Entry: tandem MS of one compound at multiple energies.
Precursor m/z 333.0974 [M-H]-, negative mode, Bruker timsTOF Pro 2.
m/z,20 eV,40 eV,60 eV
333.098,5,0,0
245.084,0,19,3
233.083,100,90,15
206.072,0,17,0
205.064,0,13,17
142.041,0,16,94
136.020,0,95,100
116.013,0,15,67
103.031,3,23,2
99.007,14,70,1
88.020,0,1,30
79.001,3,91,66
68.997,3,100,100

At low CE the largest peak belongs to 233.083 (C14H9N4-); by high CE, 136.020 (C7H3FNO-) is largest.
Formula	C16H13F3N4O
Smiles	C(Oc1ncccc1CNc1ncnc2ccccc12)C(F)(F)F
